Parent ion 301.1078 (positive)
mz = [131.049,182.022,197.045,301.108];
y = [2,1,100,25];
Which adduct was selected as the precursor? [M+H]+. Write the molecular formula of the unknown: C17H16O5. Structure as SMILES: COc1cc(O)c(O)c(OC)c1C(=O)C=Cc1ccccc1. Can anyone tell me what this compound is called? (E)-1-(3,4-dihydroxy-2,6-dimethoxyphenyl)-3-phenylprop-2-en-1-one. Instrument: Orbitrap ID-X. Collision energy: NCE 20.
